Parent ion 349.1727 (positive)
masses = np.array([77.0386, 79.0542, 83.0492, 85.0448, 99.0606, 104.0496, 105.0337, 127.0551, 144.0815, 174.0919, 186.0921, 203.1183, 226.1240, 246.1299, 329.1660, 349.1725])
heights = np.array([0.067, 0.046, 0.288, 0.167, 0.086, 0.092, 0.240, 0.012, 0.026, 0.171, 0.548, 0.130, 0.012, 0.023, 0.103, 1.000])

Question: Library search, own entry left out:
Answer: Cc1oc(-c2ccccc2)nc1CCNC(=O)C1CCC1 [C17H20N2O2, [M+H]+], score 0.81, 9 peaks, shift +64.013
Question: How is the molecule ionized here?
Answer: [M+H]+
Question: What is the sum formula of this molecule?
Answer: C19H22F2N2O2
Question: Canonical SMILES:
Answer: Cc1oc(-c2ccccc2)nc1CCNC(=O)CC1CCC(F)(F)C1
Question: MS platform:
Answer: Bruker timsTOF Pro 2
Question: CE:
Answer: 20/40/60 eV combined
Question: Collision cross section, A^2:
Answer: 181.2
